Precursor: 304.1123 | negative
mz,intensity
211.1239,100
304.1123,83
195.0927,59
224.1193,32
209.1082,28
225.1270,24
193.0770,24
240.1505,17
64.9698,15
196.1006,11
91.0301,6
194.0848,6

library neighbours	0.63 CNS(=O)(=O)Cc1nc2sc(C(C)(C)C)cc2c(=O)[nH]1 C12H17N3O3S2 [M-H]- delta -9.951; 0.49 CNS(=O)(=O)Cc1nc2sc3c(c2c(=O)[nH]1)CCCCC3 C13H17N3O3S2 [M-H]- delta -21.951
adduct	[M-H]-
candidate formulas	C15H19N3O2S (-0.7 ppm), C10H20ClN7S (+2.1 ppm), C8H19N9S2 (-3.0 ppm), C10H19F4N3OS (+3.5 ppm), C10H22F3N3S2 (-3.8 ppm); 22 CHNOPSFCl formulas within 5 ppm
formula	C15H19N3O2S
fragments	211.1239 C14H15N2-, 209.1082 C14H13N2-, 196.1006 C13H12N2-, 195.0927 C13H11N2-, 194.0848 C13H10N2-, 193.0770 C13H9N2-, 91.0301 C5H3N2-, 64.9698 HO2S-
class	Organoheterocyclic compounds > Pyridines and derivatives > Pyridinesulfonamides
groups	aniline nitrogen; sulfonamide; benzene ring; pyridine
smiles	CNS(=O)(=O)c1cccnc1Nc1cccc(C(C)C)c1
instrument	Orbitrap ID-X, MSn scans merged into one pseudo-MS2
collision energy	stepped or merged NCE 20/40/45/60
